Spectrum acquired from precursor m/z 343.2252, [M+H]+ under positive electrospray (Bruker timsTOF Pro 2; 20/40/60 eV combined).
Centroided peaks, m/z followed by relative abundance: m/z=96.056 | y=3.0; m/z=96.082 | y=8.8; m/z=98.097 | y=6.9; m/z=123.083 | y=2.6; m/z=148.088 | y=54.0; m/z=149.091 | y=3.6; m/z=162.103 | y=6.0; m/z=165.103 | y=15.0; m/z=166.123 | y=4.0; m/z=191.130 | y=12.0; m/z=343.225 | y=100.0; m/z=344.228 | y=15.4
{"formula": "C18H26N6O", "smiles": "Cn1ccnc1C1OCCC1CN1CCC(Nc2cccnn2)CC1", "name": "N-(1-{[(2R,3S)-2-(1-methyl-1H-imidazol-2-yl)oxolan-3-yl]methyl}piperidin-4-yl)pyridazin-3-amine"}
